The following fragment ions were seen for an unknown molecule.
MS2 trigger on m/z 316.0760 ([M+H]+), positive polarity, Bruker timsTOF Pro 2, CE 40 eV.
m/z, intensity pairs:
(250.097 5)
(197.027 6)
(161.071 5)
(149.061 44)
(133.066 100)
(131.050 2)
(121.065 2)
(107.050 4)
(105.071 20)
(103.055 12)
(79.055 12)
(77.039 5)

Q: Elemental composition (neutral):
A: C15H13N3O3S
Q: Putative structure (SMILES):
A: CC1Cc2cc(S(=O)(=O)Nc3ccc(C#N)cn3)ccc2O1
